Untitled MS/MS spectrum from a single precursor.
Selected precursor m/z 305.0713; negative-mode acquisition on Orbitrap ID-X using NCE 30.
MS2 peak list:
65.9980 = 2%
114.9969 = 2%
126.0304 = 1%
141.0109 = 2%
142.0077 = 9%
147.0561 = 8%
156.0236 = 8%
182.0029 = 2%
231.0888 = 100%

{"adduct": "[M-H]-", "formula": "C13H14N4O3S", "smiles": "COc1cccc(NC(=O)CSc2nc(=O)cc(N)[nH]2)c1"}
